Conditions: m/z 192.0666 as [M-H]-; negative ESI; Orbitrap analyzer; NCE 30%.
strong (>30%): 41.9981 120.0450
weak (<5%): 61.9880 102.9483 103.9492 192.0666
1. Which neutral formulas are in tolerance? C10H11NO3 (-0.1 ppm), C8H13F2NS (+1.0 ppm), C5H12ClN5O (+4.3 ppm)
2. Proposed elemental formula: C10H11NO3
3. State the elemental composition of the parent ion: C10H10NO3-
4. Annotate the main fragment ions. 120.0450 C7H6NO-; 41.9981 CNO-
5. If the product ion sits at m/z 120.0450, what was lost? C3H4O2
6. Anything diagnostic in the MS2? 41.9981 = cyanate
7. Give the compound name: Betamipron
8. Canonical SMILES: O=C(O)CCNC(=O)c1ccccc1
